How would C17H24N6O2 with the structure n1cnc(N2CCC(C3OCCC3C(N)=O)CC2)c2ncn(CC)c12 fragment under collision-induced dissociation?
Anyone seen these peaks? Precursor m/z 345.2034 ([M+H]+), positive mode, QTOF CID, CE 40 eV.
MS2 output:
over 30% at m/z 176.0933.
5 to 30% at m/z 148.0621 164.0934 190.1089 242.1402 260.1512 328.1775 345.2038.
up to 5% at m/z 170.1177 202.1089 228.1245 310.1662.
